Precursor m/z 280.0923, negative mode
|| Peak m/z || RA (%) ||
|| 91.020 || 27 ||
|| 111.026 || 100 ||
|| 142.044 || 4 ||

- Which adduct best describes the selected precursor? [M-H]-
- Suggest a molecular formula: C13H16FN3OS
- Key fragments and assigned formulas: 142.044 C5H8N3S-; 111.026 C6H4FO-; 91.020 C6H3O-
- What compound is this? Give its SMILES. O(CCSc1nnc(C(C)C)[nH]1)c1ccc(F)cc1
- Instrument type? Bruker timsTOF Pro 2
- CE: 60 eV
- Collision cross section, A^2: 165.3
